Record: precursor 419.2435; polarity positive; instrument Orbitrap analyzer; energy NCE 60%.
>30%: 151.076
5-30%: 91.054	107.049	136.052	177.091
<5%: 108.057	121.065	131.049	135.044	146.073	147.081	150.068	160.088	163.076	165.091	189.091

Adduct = [M+H]+
Formula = C24H34O6
Fragments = 177.091 C11H13O2+, 163.076 C10H11O2+, 151.076 C9H11O2+, 136.052 C8H8O2+, 131.049 C9H7O+, 108.057 C7H8O+, 107.049 C7H7O+, 91.054 C7H7+
Diagnostic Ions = 121.065 = methoxybenzyl; 107.049 = hydroxybenzyl; 91.054 = benzyl/tropylium
Class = Lignans, neolignans and related compounds > Dibenzylbutane lignans
Np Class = Shikimates and Phenylpropanoids / Lignans / Dibenzylbutane lignans
Smiles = COCC(Cc1ccc(OC)c(OC)c1)C(COC)Cc1ccc(OC)c(OC)c1
Name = Phyllanthin
Main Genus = Phyllanthus
